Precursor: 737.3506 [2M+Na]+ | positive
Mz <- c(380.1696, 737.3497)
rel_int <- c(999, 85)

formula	C18H23N5O3
instrument	Bruker timsTOF Pro 2
collision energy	20 eV
ccs	271.0
